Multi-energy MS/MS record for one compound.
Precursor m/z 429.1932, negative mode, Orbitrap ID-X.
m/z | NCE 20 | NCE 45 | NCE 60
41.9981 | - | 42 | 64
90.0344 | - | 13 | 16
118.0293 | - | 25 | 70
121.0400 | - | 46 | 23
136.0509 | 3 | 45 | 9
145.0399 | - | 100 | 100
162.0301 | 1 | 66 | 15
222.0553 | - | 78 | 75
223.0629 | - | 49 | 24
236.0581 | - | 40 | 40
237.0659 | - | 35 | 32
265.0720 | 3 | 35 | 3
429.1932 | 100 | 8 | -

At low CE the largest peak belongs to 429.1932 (C25H25N4O3-); by high CE, 145.0399 (C8H5N2O-) is largest.
{"adduct": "[M-H]-", "fragments": "265.0720 C14H9N4O2-; 237.0659 C14H9N2O2-; 236.0581 C14H8N2O2-; 222.0553 C14H8NO2-; 162.0301 C7H4N3O2-; 145.0399 C8H5N2O-; 136.0509 C6H6N3O-; 121.0400 C6H5N2O-", "formula": "C25H26N4O3", "smiles": "CCCCCOc1ccc(C2Nc3ccccc3C(=O)N2NC(=O)c2ccncc2)cc1"}
